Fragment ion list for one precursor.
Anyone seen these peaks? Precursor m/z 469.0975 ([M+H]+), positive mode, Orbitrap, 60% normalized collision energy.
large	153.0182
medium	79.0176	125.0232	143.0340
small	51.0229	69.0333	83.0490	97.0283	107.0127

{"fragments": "153.0182 C7H5O4+, 143.0340 C6H7O4+, 79.0176 C5H3O+", "formula": "C20H20O13", "groups": "ester, phenol, alcohol, benzene ring", "name": "Ginnalin a", "smiles": "O=C(OCC1OCC(OC(=O)c2cc(O)c(O)c(O)c2)C(O)C1O)c1cc(O)c(O)c(O)c1"}
